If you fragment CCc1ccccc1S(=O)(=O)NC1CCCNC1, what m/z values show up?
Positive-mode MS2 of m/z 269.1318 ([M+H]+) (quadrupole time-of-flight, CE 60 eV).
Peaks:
m/z: 77.039, intensity: 11
m/z: 79.054, intensity: 6
m/z: 82.065, intensity: 5
m/z: 84.081, intensity: 100
m/z: 91.054, intensity: 4
m/z: 103.054, intensity: 8
m/z: 105.071, intensity: 3
Ion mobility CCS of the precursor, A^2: 162.5
